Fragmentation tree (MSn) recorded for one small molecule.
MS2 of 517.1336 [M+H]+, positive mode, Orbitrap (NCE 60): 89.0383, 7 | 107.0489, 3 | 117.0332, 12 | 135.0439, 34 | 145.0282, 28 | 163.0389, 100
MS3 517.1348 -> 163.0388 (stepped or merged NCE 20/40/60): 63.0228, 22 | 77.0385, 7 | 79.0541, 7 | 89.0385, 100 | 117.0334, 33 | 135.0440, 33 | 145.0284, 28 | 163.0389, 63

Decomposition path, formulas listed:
C25H25O12+ -(C16H18O9)-> C9H7O3+
Question: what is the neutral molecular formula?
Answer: C25H24O12
Question: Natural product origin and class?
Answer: Shikimates and Phenylpropanoids; Phenylpropanoids (C6-C3)
Question: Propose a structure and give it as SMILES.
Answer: O(C(=O)C=Cc1ccc(O)c(O)c1)C1CC(O)(C(=O)O)CC(OC(=O)C=Cc2ccc(O)c(O)c2)C1O
Question: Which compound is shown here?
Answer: Dicaffeoylquinic acid
Question: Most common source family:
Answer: Asteraceae
